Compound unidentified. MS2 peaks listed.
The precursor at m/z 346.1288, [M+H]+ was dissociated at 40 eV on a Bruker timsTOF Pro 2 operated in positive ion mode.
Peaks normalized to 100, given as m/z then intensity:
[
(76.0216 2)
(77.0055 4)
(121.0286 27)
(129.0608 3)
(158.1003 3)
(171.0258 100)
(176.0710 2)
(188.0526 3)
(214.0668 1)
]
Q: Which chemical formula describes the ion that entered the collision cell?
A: C16H22F2NO3S+
Q: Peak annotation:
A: 129.0608 C6H11NS+; 121.0286 C7H5O2+; 77.0055 C2H5OS+
Q: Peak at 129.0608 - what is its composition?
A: C6H11NS+
Q: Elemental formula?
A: C16H21F2NO3S
Q: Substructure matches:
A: amide; benzene ring
Q: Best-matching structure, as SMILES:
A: CCC1(CC)CN(C(=O)c2ccc(OC(F)F)cc2)CCS1=O
Q: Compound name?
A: 4-[4-(difluoromethoxy)benzoyl]-2,2-diethyl-1lambda4-thiomorpholin-1-one
